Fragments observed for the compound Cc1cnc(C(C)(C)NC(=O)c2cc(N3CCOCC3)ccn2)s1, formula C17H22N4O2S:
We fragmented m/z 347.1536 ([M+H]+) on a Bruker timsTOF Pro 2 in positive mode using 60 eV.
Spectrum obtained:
M/Z	140.053	73.011	163.087	100.022	112.021	142.049	92.050	119.061
I(rel)	100	44	32	19	8	5	3	3
ann	C7H10NS+	-	C9H11N2O+	C4H6NS+	-	-	-	C7H7N2+
Ion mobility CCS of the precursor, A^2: 186.3
